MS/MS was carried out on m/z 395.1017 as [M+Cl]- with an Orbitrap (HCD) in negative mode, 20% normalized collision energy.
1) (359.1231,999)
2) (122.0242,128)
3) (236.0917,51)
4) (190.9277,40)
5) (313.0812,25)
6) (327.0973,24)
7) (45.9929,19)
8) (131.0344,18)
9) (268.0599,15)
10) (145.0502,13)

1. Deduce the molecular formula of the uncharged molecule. C18H20N2O6
2. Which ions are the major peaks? 359.1231 C18H19N2O6-, 236.0917 C12H14NO4-, 122.0242 C6H4NO2-
3. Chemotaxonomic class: Pyridines and derivatives / Hydropyridines
4. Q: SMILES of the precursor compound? CCOC(=O)C1=C(C)NC(C)=C(C(=O)OC)C1c1cccc([N+](=O)[O-])c1
5. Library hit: nitrendipine
